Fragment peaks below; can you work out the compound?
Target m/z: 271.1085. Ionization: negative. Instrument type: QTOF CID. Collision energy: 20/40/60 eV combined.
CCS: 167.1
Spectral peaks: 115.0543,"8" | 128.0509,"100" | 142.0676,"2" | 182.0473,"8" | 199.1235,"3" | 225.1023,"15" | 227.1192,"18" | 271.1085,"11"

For [M-H]- the neutral molecule weighs 271.1085 + 1.0073 = 272.1158.
26 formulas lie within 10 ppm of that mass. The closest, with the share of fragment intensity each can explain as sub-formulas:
C15H16N2O3 -1.2 ppm, 99%
C7H20N4O5S +1.2 ppm, 95%
C8H13FN8O2 +4.5 ppm, 98%
C12H17FN2O4 -5.4 ppm, 100%
Tie-break: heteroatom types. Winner C15H16N2O3 (-1.2 ppm, RDBE 9); runner-up C12H17FN2O4 needs more element kinds.
Main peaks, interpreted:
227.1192 C14H15N2O-, loss of carbon dioxide (CO2)
225.1023 C14H13N2O-, loss of formic acid (or H2O + CO) (CH2O2)
182.0473 C11H6N2O-, loss of C4H9O2
128.0509 C9H6N-, loss of C6H9NO3
Substructures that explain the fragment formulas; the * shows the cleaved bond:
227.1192 *CN(CCC)C(=O)c1cccc2ccncc12
225.1023 *CN(CCC)C(=O)c1cccc2ccncc12
128.0509 *c1cccc2ccncc12
The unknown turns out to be 2-[1-(isoquinolin-8-yl)-N-propylformamido]acetic acid; its formula is C15H16N2O3 and its SMILES is CCCN(CC(=O)O)C(=O)c1cccc2ccncc12.
